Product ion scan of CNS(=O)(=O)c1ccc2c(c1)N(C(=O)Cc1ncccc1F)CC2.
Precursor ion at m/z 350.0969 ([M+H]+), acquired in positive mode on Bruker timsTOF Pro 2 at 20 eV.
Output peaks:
msms = {110.0406: 0.34, 118.0655: 0.04, 138.0355: 0.90, 151.0673: 0.16, 182.0279: 0.04, 213.0701: 0.22, 228.0829: 0.03, 255.0938: 0.02, 319.0552: 0.04, 332.0871: 0.11, 350.0975: 1.00}
CCS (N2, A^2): 181.8
